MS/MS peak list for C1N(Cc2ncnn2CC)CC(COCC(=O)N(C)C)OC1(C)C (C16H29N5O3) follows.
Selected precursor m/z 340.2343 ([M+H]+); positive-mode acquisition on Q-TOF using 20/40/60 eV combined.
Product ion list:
340.2352: 100 C16H30N5O3+ / 268.1777: 11 C12H22N5O2+ / 243.1713: 99 C12H23N2O3+ / 165.1143: 4 C8H13N4+ / 140.1079: 65 C8H14NO+ / 98.0970: 17 C6H12N+ / 86.0605: 5 C4H8NO+ / 82.0657: 4 C5H8N+
